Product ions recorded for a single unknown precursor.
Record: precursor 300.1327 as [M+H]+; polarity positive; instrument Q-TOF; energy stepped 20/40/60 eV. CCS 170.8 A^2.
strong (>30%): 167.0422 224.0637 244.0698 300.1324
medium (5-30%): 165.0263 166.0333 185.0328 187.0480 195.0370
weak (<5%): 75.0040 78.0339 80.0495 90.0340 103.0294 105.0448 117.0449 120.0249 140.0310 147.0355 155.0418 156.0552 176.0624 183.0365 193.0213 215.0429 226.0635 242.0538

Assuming [M+H]+, what neutral mass results? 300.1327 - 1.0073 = 299.1254 Da.
Mass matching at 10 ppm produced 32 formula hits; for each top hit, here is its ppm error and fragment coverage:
C16H20ClF2N +0.6 ppm, 89%
C14H16F3N3O +2.9 ppm, 98%
C8H18FN5O6 +4.4 ppm, 91%
C17H15F2N3 +6.8 ppm, 92%
Result: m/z 185.0328 explained (C8H4F3N2+, C14H16F3N3O); not explained (C17H15F2N3).
Selected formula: C14H16F3N3O (error +2.9 ppm, RDBE 7).
How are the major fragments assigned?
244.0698 C10H9F3N3O+, loss of butene (C4H8)
224.0637 C10H8F2N3O+, loss of C4H9F
195.0370 C9H5F2N2O+, loss of C5H12FN
187.0480 C8H6F3N2+, loss of C6H11NO
185.0328 C8H4F3N2+, loss of C6H13NO
166.0333 C8H4F2N2+, loss of C6H13FNO
165.0263 C8H3F2N2+, loss of C6H14FNO
Likely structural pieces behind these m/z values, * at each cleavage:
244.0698 *N(C)C(=O)c1ccc2nc(C(F)(F)F)cn2c1
187.0480 *c1ccc2nc(C(F)(F)F)cn2c1
185.0328 *c1ccc2nc(C(F)(F)F)cn2c1
This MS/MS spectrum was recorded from CC(C)(C)N(C)C(=O)c1ccc2nc(C(F)(F)F)cn2c1, which has the formula C14H16F3N3O.
